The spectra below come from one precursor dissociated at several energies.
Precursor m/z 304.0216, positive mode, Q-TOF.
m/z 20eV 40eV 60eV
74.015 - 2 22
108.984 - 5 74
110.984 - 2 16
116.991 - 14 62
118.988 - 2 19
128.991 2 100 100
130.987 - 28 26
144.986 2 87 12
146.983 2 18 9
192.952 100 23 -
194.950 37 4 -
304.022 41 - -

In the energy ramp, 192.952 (C6H3ClFO2S+) starts as the base peak and 128.991 (C6H3ClF+) ends as it.
- How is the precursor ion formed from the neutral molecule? [M+H-NH3]+
- Formula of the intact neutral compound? C12H14ClFN2O3S
- SMILES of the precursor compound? NC(=O)CC1(CNS(=O)(=O)c2ccc(Cl)cc2F)CC1
